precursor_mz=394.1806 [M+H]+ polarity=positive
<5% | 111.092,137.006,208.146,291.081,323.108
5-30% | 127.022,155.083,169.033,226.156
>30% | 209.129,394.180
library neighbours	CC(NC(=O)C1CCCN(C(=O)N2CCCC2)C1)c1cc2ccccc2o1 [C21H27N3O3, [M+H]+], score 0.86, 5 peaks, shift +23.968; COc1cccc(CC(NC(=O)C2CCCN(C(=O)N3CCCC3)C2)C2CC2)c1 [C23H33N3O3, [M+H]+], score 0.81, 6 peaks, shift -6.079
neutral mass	393.1722
candidate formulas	C19H27N3O4S (+2.8 ppm), C16H31ClF3NO2S (+4.4 ppm), C13H30Cl2FN5O3 (+6.0 ppm), C19H24FN3O5 (+8.5 ppm); 90 CHNOPSFCl formulas within 10 ppm
formula	C19H27N3O4S
smiles	COC(=O)CC(NC(=O)C1CCCN(C(=O)N2CCCC2)C1)c1cccs1
instrument	Bruker timsTOF Pro 2
collision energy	20 eV
ccs	194.4
